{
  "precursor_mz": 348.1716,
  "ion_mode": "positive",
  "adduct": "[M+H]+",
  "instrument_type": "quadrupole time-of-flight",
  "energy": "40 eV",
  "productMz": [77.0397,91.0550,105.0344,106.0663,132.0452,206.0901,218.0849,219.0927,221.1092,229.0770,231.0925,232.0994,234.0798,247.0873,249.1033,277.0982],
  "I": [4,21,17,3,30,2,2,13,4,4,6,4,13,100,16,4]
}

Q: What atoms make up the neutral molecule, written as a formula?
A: C21H21N3O2
Q: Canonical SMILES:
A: O=C(Nc1ccccc1CN1CCCC1)c1cc(-c2ccccc2)on1
Q: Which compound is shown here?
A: 5-phenyl-N-{2-[(pyrrolidin-1-yl)methyl]phenyl}-1,2-oxazole-3-carboxamide
